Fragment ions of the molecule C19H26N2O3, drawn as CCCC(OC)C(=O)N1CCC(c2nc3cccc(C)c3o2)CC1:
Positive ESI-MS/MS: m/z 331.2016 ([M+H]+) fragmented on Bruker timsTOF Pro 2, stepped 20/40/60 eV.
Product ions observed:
INTENSE at m/z 217.134 [C13H17N2O+]; 271.181 [C17H23N2O+]; 331.202 [C19H27N2O3+].
MODERATE at m/z 87.081 [C5H11O+]; 94.066 [C6H8N+]; 174.092 [C11H12NO+]; 186.092 [C12H12NO+]; 200.108 [C13H14NO+]; 243.114 [C14H15N2O2+]; 299.176 [C18H23N2O2+].
FAINT at m/z 122.060 [C7H8NO+]; 134.060 [C8H8NO+]; 138.128 [C9H16N+]; 146.060 [C9H8NO+]; 160.076 [C10H10NO+]; 172.076 [C11H10NO+]; 184.077 [C12H10NO+]; 185.083 [C12H11NO+]; 215.118 [C13H15N2O+]; 313.192 [C19H25N2O2+].
CCS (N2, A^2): 182.6
